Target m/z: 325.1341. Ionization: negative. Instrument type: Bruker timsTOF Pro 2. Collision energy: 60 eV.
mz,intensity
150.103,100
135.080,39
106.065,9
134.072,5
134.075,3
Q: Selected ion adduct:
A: [M-H]-
Q: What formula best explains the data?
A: C14H22N4O3S
Q: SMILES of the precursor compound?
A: CC1(NC(=O)Nc2ccc(C(C)(C)C)nn2)CCS(=O)(=O)C1
